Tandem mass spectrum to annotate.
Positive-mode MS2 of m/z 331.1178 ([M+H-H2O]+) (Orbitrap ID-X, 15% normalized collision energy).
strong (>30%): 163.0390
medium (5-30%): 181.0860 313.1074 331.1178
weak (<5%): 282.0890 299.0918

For [M+H-H2O]+ the neutral molecule weighs 331.1178 + 17.0033 = 348.1211.
Tolerance 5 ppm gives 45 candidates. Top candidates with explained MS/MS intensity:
C18H20O7 +0.5 ppm, 100%
C9H22F2N6O2S2 -0.8 ppm, 97%
C16H22F2O4S +1.2 ppm, 100%
C11H20N6O5S -1.4 ppm, 100%
Tie-break: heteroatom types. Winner C18H20O7 (+0.5 ppm, RDBE 9); runner-up C16H22F2O4S needs more element kinds.
Assign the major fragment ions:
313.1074 C18H17O5+, loss of water (H2O)
299.0918 C17H15O5+, loss of methanol (CH4O)
282.0890 C17H14O4+, loss of CH5O2
181.0860 C10H13O3+, loss of C8H6O3
163.0390 C9H7O3+, loss of C9H12O3
Possible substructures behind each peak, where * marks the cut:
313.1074 *Cc1cc2c(cc1C(*)c1cc(OC)c(OC)c(OC)c1)OCO2
181.0860 *C(*)c1cc(OC)c(OC)c(OC)c1
Compound: COc1cc(C(O)c2cc3c(cc2CO)OCO3)cc(OC)c1OC; Formula: C18H20O7
